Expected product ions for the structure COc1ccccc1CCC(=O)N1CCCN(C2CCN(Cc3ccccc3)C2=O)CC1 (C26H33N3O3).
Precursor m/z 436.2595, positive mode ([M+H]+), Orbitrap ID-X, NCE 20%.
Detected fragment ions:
220.1331 : 9 <C13H18NO2+>
231.1489 : 3 <C14H19N2O+>
274.1914 : 88 <C16H24N3O+>
289.1912 : 4 <C17H25N2O2+>
436.2589 : 100 <C26H34N3O3+>
